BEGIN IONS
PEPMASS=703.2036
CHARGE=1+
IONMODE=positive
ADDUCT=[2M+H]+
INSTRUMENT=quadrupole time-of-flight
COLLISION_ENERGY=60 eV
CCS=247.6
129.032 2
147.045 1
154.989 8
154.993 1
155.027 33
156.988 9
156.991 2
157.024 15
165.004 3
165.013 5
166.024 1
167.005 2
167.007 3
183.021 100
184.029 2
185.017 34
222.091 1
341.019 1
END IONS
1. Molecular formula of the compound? C16H18ClN3O4
2. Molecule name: (3R,5R)-1-(4-chloro-2-ethoxybenzoyl)-5-(3-methyl-1,2,4-oxadiazol-5-yl)pyrrolidin-3-ol
3. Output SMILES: CCOc1cc(Cl)ccc1C(=O)N1CC(O)CC1c1nc(C)no1
